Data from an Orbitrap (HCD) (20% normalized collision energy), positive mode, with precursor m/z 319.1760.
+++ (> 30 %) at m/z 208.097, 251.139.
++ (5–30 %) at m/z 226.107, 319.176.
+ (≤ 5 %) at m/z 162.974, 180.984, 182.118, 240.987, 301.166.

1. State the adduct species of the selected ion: [M+H]+
2. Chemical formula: C16H22N4O3
3. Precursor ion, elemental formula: C16H23N4O3+
4. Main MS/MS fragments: 251.139 C13H19N2O3+; 208.097 C11H14NO3+
5. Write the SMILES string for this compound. COCCn1c(C)cc(C)c(C(=O)NCCn2cccn2)c1=O
